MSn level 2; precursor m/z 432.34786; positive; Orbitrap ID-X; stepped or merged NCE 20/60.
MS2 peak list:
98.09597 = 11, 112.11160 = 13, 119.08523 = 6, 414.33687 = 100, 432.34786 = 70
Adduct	[M+H]+
Formula	C27H45NO3
Smiles	N12CC(C)CCC1C(C)(O)C1CCC3C(CC4C3CC(O)C3CC(O)CCC34C)C1C2
Name	Peimine
